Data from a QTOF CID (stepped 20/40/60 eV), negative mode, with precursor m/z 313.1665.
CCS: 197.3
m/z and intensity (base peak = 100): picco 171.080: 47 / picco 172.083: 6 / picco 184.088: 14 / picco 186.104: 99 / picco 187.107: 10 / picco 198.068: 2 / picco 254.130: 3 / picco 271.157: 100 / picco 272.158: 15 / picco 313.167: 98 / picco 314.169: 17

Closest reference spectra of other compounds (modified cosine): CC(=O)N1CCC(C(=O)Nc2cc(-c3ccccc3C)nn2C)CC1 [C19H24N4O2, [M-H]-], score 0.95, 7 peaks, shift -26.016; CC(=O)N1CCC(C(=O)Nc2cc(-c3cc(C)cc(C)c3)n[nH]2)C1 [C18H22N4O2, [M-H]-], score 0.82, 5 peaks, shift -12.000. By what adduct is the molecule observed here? [M-H]-. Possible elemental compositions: C13H27FO7 (-1.0 ppm), C17H22N4O2 (-1.6 ppm), C12H25F3N4S (-4.5 ppm); 28 CHNOPSFCl formulas within 10 ppm. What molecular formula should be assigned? C17H22N4O2. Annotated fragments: 271.157 C15H19N4O-, 186.104 C11H12N3-, 184.088 C11H10N3-. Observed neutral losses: C2H2O (ketene) to 271.157. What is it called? 2-acetamido-2-methyl-N-[1-methyl-3-(2-methylphenyl)-1H-pyrazol-5-yl]propanamide. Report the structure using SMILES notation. CC(=O)NC(C)(C)C(=O)Nc1cc(-c2ccccc2C)nn1C.
